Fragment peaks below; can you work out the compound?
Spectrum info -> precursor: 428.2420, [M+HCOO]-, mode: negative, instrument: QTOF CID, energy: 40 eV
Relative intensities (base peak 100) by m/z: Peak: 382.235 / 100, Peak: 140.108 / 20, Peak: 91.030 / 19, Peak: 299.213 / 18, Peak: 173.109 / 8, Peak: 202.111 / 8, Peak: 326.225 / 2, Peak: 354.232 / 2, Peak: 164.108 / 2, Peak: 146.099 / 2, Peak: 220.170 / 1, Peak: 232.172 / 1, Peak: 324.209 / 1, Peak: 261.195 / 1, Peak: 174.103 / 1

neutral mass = 383.2434
precursor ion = C21H30N7O3-
formula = C20H29N7O
smiles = CC1(C(=O)NCC23CCCC2CN(c2ccc4nnnn4n2)C3)CCCCC1
